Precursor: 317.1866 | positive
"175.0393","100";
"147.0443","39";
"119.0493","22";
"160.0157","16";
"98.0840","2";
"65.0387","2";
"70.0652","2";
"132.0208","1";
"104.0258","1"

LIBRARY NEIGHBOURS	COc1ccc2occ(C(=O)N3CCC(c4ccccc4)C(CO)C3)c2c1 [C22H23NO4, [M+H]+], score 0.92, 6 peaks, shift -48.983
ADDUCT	[M+H]+
FORMULA	C18H24N2O3
SMILES	COc1ccc2occ(C(=O)N3CCN(C)CC3C(C)C)c2c1
INSTRUMENT	Orbitrap ID-X
COLLISION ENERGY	NCE 60
